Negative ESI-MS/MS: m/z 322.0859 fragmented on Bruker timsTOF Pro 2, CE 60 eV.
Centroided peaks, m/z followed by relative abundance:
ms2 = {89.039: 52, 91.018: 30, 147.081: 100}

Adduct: [M-H]-
Formula: C14H17N3O4S
Fragments: 147.081 C10H11O-; 91.018 C6H3O-; 89.039 C7H5-
Smiles: CCc1nc(NS(=O)(=O)c2cccc3c2OC(C)(C)C3)no1
